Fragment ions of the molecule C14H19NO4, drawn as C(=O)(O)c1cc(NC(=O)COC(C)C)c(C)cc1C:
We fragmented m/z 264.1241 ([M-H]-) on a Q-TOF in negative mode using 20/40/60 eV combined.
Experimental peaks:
STRONG (>30%):
220.1345 120.0814
MEDIUM (5-30%):
264.1248 178.0877 74.0252
WEAK (<5%):
116.0710
CCS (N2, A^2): 168.6
